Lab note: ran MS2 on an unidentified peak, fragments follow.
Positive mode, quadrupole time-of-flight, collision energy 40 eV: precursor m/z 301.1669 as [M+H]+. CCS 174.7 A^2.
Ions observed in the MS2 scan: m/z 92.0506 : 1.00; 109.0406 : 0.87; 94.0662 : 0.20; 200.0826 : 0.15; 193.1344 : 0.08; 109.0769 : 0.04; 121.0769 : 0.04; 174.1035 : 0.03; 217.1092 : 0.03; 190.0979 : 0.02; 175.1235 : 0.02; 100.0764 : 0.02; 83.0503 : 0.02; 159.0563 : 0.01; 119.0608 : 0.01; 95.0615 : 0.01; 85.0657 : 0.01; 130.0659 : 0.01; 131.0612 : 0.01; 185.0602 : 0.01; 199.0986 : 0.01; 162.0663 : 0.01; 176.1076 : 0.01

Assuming [M+H]+, subtracting the adduct gives 301.1669 - 1.0073 = 300.1596 Da for the neutral.
A 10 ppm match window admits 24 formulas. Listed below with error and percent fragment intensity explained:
C13H21FN4O3 -0.5 ppm, 89%
C16H20N4O2 +3.3 ppm, 100%
C9H17FN10O +8.5 ppm, 99%
Tie-break: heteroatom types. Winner C16H20N4O2 (+3.3 ppm, RDBE 9); runner-up C9H17FN10O needs more element kinds.
Explained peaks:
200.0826 C11H10N3O+, loss of C5H11NO
193.1344 C11H17N2O+, loss of C5H4N2O
109.0406 C5H5N2O+, loss of C11H16N2O
94.0662 C6H8N+, loss of C10H13N3O2
92.0506 C6H6N+, loss of C10H15N3O2
Interpreted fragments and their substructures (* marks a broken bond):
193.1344 *N(Cc1cccnc1)CC1CCCO1
109.0406 *C(=O)c1cc(C)n[nH]1
94.0662 *Cc1cccnc1
92.0506 *Cc1cccnc1
Hence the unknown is Cc1cc(C(=O)N(Cc2cccnc2)CC2CCCO2)[nH]n1, corresponding to C16H20N4O2.
